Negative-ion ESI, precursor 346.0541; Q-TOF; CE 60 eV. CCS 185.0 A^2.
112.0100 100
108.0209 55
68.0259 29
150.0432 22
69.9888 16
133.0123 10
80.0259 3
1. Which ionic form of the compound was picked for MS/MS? [M-H]-
2. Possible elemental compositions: C15H14ClN5OS (+1.8 ppm), C13H10FN7O2S (+3.8 ppm), C11H12F2N5O4P (+5.4 ppm), C10H16F3N3O3S2 (+8.2 ppm); 101 CHNOPSFCl formulas within 10 ppm
3. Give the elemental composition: C15H14ClN5OS
4. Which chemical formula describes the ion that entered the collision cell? C15H13ClN5OS-
5. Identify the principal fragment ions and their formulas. 112.0100 C4H4N2S-; 108.0209 C4H2N3O-; 68.0259 C2H2N3-
6. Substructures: amide, benzene ring, thiazole, aryl chloride
7. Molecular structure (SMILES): c1(Cc2sc(NC(=O)Cn3cncn3)nc2C)ccccc1Cl
